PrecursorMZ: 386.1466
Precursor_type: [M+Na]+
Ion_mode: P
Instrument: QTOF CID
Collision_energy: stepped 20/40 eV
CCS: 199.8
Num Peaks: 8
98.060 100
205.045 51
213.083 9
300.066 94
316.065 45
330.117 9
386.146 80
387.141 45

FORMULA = C21H21N3O3
GROUPS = amide; benzene ring
SMILES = Cc1cccc(NC(=O)c2cccc(NC(=O)Cc3c(C)noc3C)c2)c1
NAME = 3-[2-(3,5-dimethyl-1,2-oxazol-4-yl)acetamido]-N-(3-methylphenyl)benzamide
